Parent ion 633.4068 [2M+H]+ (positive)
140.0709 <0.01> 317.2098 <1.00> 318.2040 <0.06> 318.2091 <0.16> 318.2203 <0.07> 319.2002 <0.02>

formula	C16H24N6O
instrument	Bruker timsTOF Pro 2
collision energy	20 eV
ccs	240.3
